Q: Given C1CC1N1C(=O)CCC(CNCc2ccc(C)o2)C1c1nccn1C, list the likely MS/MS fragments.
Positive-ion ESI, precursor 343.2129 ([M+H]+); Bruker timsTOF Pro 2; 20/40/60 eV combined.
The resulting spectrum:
mz,intensity
343.2134,5
286.1546,6
261.1713,3
249.1715,28
220.1450,10
192.1137,16
163.0874,59
135.0924,10
133.0764,3
121.0766,18
95.0495,100
83.0605,9
